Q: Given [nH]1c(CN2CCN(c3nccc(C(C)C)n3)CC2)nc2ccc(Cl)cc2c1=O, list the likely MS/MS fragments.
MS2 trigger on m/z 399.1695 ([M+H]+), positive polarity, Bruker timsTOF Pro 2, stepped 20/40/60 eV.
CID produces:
Product m/z,Height,ion
82.065,10,C5H8N+
138.103,18,C7H12N3+
148.088,6,
149.095,18,
162.103,6,C9H12N3+
164.119,100,C9H14N3+
174.103,8,C10H12N3+
175.111,13,
188.119,6,C11H14N3+
190.135,84,C11H16N3+
219.161,96,C12H19N4+
399.170,84,C20H24ClN6O+
